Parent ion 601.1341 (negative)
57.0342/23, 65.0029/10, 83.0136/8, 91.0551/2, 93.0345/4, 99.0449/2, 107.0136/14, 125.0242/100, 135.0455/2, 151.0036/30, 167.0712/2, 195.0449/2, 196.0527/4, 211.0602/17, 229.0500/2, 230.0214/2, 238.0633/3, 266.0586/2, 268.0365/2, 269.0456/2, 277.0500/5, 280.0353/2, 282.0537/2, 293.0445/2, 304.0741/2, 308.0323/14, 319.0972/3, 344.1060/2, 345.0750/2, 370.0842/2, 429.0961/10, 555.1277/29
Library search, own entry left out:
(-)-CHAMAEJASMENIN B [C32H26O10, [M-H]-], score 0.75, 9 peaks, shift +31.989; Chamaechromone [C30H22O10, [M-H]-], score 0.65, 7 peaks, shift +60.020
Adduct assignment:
[M+HCOO]-
Neutral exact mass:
556.1369
Possible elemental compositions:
C25H31ClFN2O5PS (-0.9 ppm), C31H24O10 (-1.9 ppm), C15H27ClF6N4O9 (-2.1 ppm), C19H29F5N2O7S2 (+4.1 ppm), C28H27ClF2N4S2 (+4.5 ppm); 369 CHNOPSFCl formulas within 5 ppm
Formula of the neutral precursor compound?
C31H24O10
What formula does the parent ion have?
C32H25O12-
What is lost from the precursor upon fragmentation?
CH2O2 (formic acid from the adduct) to 555.1277
double_bond_equivalents:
20
Class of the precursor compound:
Flavonoids / Biflavonoids and polyflavonoids
Natural-product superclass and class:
Shikimates and Phenylpropanoids; Flavonoids
Substructures:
ketone, phenol, methoxy, benzene ring
Compound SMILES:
c1(O)cc(O)cc2c1C(=O)C(C1C(=O)c3c(O)cc(O)cc3OC1c1ccc(OC)cc1)C(c1ccc(O)cc1)O2
What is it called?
Sikokianin C
Instrument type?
Orbitrap ID-X
Collision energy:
merged NCE 15/20/60
